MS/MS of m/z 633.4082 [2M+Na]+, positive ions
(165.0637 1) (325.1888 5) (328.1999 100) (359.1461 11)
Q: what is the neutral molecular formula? C17H27N3O2. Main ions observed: 328.1999 C17H27N3NaO2+. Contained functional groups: amide, urea, benzene ring. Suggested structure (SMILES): CC(NC(=O)NCC(C)(C)C(N)=O)C(C)(C)c1ccccc1. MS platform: Bruker timsTOF Pro 2. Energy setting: stepped 20/40/60 eV. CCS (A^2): 253.7.
